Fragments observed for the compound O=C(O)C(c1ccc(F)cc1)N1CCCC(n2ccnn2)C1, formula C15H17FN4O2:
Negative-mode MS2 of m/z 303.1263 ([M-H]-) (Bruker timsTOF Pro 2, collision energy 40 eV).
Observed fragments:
68.024 : 25 C2H2N3-
95.029 : 18 C6H4F-
109.045 : 100 C7H6F-
134.041 : 36 C8H5FN-
136.058 : 13 C8H7FN-
148.057 : 82 C9H7FN-
150.072 : 69 C9H9FN-
176.089 : 13 C11H11FN-
203.099 : 12
229.116 : 15
231.131 : 11
257.105 : 10 C13H13N4O2-
Collision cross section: 193.6
